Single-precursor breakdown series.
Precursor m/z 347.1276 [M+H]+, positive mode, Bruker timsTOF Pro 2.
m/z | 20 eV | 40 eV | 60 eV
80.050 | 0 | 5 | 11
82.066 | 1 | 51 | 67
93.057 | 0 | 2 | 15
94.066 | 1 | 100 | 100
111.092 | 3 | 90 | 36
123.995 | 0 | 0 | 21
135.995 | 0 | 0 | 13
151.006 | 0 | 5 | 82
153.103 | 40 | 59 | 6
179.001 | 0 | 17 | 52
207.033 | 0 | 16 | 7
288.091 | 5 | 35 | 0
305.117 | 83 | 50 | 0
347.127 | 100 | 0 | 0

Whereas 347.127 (C17H20ClN4O2+) is the most intense fragment under gentle conditions, 94.066 (C6H8N+) prevails under harsh ones.
1. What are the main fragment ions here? 305.117 C15H18ClN4O+, 288.091 C15H15ClN3O+, 207.033 C10H8ClN2O+, 179.001 C8H4ClN2O+, 153.103 C8H13N2O+, 151.006 C7H4ClN2+, 135.995 C7H3ClN+, 123.995 C6H3ClN+
2. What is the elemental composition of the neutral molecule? C17H19ClN4O2
3. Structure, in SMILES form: N#Cc1ccc(NC(=O)CCN2C3CCC2CC(=O)NC3)cc1Cl
